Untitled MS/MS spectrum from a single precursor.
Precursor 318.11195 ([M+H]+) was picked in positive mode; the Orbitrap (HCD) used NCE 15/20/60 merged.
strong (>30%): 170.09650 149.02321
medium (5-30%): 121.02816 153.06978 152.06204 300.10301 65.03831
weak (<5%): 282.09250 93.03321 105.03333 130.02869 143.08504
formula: C20H15NO3
smiles: O=C(O)c1ccccc1C(=O)Nc1ccc(-c2ccccc2)cc1
name: Kartogenin
